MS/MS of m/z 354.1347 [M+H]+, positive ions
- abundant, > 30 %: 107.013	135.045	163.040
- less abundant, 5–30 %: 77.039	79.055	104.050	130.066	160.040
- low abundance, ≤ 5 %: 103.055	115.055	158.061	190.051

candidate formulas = C13H19N7O3S (+1.2 ppm), C20H19NO5 (+3.1 ppm), C14H21F2NO7 (-3.4 ppm), C9H23Cl2F2N7O (-9.9 ppm); 73 CHNOPSFCl formulas within 10 ppm
formula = C20H19NO5
fragments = 163.040 C9H7O3+, 160.040 C9H6NO2+, 135.045 C8H7O2+, 130.066 C9H8N+, 107.013 C6H3O2+, 104.050 C7H6N+, 79.055 C6H7+, 77.039 C6H5+
diagnostic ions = 77.039 = phenyl
smiles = COC(=O)c1cccc2c1CCCN2C(=O)c1ccc2c(c1)OCCO2
instrument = Bruker timsTOF Pro 2
collision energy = 60 eV
ccs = 182.8
